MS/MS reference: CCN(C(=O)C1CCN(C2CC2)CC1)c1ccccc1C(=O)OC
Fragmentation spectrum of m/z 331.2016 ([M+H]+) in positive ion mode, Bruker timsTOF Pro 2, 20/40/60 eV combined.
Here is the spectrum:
{152.1076(100) "C9H14NO+"|331.2027(63) "C19H27N2O3+"|124.1125(18) "C8H14N+"|134.0970(6) "C9H12N+"|96.0816(5) "C6H10N+"|82.0659(5) "C5H8N+"|94.0658(3) "C6H8N+"|80.0505(3) "C5H6N+"|130.0658(2) "C9H8N+"|118.0657(2) "C8H8N+"|119.0733(2) "C8H9N+"|122.0970(2) "C8H12N+"}
